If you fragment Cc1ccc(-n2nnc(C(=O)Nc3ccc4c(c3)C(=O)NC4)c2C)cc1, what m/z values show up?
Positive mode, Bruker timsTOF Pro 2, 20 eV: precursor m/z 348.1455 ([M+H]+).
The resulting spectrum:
# S (above 30% of base peak)
132.0818 172.0766 200.0830 348.1467
# M (5-30%)
144.0819 146.0978 175.0514 213.0667 218.0932 277.1344 278.1334 292.1458 320.1404
# W (below 5%)
170.0615 189.0672 305.1164
